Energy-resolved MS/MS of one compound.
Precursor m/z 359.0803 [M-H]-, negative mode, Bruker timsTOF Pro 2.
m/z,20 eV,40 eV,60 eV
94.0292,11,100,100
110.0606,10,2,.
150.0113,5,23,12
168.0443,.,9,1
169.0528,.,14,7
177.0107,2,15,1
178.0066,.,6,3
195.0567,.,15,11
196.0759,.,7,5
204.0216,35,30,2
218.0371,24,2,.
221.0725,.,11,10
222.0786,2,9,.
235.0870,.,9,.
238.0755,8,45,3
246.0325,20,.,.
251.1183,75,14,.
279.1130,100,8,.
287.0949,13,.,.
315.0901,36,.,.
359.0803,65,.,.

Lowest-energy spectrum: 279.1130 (C17H15N2O2-) on top. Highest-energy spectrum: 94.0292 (C5H4NO-) on top.
Annotate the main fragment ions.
315.0901 C17H16ClN2O2-, 287.0949 C16H16ClN2O-, 279.1130 C17H15N2O2-, 251.1183 C16H15N2O-, 246.0325 C13H9ClNO2-, 238.0755 C14H10N2O2-, 221.0725 C14H9N2O-, 218.0371 C12H9ClNO-
Suggest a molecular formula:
C18H17ClN2O4
Connectivity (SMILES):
C1CC1N(C(=O)c1ccc(Oc2ccncc2)c(Cl)c1)C(C)C(=O)O
